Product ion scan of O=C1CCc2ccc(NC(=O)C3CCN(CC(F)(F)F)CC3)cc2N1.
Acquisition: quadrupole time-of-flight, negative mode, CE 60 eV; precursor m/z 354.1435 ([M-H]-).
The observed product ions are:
Low (≤ 5 %): 185.035 [C10H5N2O2-], 160.064 [C9H8N2O-], 107.062 [C6H7N2-] | Mid (5–30 %): 159.056 [C9H7N2O-], 284.140 [C16H18N3O2-] | High (> 30 %): 119.061 [C7H7N2-], 161.072 [C9H9N2O-], 187.052 [C10H7N2O2-]
